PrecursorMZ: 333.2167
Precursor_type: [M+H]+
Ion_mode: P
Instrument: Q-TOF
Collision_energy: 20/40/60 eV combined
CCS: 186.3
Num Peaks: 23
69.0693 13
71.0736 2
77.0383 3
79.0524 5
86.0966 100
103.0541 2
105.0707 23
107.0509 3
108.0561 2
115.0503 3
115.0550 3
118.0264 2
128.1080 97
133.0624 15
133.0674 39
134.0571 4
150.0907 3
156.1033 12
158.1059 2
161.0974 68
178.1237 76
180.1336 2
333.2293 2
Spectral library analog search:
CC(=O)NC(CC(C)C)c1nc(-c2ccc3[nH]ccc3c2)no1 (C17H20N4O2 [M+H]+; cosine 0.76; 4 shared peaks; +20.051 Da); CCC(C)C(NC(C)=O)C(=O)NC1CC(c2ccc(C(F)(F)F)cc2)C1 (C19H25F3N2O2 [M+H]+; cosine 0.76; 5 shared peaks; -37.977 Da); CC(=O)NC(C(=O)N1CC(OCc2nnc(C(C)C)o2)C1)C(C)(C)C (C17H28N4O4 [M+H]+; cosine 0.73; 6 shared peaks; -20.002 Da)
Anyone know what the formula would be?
C19H28N2O3
Determine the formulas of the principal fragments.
178.1237 C11H16NO+; 128.1080 C7H14NO+; 86.0966 C5H12N+
Note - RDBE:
7
What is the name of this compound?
(2S)-2-acetamido-N-[(1R,2S)-2-(4-ethoxyphenyl)cyclopropyl]-3,3-dimethylbutanamide
Any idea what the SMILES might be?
c1cc(OCC)ccc1C1CC1NC(=O)C(NC(C)=O)C(C)(C)C
